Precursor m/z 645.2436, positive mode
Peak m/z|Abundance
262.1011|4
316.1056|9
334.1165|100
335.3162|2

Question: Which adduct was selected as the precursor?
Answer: [2M+Na]+
Question: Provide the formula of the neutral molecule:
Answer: C17H17N3O3
Question: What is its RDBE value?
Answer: 11
Question: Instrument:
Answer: Bruker timsTOF Pro 2
Question: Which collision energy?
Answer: 20/40/60 eV combined
Question: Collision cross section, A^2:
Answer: 239.4
